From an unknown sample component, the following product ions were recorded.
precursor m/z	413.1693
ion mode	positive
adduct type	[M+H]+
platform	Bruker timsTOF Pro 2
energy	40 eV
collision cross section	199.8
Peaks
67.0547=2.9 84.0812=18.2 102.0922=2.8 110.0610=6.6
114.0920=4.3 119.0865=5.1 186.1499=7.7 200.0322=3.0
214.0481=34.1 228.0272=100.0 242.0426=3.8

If [M+H]+ is correct, the neutral compound is 413.1693 - 1.0073 = 412.1620 Da.
Formula: C20H23F3N2O4, +2.5 ppm, RDBE 9 (one of 152 candidates at 10 ppm).
Assign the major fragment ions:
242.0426 C11H7F3NO2+, loss of C9H17NO2
228.0272 C10H5F3NO2+, loss of C10H19NO2
200.0322 C9H5F3NO+, loss of C11H19NO3
186.1499 C10H20NO2+, loss of C10H4F3NO2
114.0920 C6H12NO+, loss of C14H12F3NO3
84.0812 C5H10N+, loss of C15H14F3NO4; tetrahydropyridinium (piperidine type)
Verdict: O=C(c1cc2ccc(OC(F)(F)F)cc2[nH]1)N1CCC(OC2CCOCC2)CC1 (formula C20H23F3N2O4).
